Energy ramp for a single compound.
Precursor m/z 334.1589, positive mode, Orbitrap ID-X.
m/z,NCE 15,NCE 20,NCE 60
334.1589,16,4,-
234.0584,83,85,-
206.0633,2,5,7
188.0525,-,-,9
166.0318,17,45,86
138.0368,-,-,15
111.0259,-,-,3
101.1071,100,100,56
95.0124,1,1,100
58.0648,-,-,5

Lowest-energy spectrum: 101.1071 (C5H13N2+) on top. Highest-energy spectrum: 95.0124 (C5H3O2+) on top.
Which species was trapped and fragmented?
[M+H]+
Note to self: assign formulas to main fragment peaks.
234.0584 C12H12NO2S+, 166.0318 C8H8NOS+, 138.0368 C7H8NS+, 101.1071 C5H13N2+, 95.0124 C5H3O2+
Molecular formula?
C17H23N3O2S
Name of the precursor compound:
N-{4,5-dimethyl-3-[(4-methylpiperazin-1-yl)methyl]thiophen-2-yl}furan-2-carboxamide
Deduced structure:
Cc1sc(NC(=O)c2ccco2)c(CN2CCN(C)CC2)c1C
